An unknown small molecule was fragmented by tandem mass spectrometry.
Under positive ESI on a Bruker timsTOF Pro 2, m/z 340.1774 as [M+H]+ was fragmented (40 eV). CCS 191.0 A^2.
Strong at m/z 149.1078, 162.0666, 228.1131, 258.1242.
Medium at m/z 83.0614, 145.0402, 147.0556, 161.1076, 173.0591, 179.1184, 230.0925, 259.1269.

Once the [M+H]+ adduct is accounted for, M = 340.1774 - 1.0073 = 339.1701 Da.
Searched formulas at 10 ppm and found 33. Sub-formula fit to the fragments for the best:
C13H24F3N5S -1.0 ppm, 86%
C18H21N5O2 +1.8 ppm, 95%
C13H22ClN9 +4.3 ppm, 85%
C13H21F4N5O +5.6 ppm, 79%
C16H20F3N5 +9.0 ppm, 95%
While C18H21N5O2 and C16H20F3N5 explain an equal share of the peaks, the assignment goes to C18H21N5O2 (+1.8 ppm, RDBE 11).
Fragment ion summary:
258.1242 C14H16N3O2+, loss of C4H6N2
228.1131 C13H14N3O+, loss of C5H8N2O
179.1184 C10H15N2O+, loss of C8H7N3O
162.0666 C8H8N3O+, loss of C10H14N2O
161.1076 C10H13N2+, loss of C8H9N3O2
149.1078 C9H13N2+, loss of C9H9N3O2
147.0556 C8H7N2O+, loss of C10H15N3O
145.0402 C8H5N2O+, loss of C10H17N3O
83.0614 C4H7N2+, loss of C14H15N3O2
Confirmed: Cn1ccnc1C(NC(=O)c1ccc2nccn2c1)C1CCOCC1 (C18H21N5O2).
A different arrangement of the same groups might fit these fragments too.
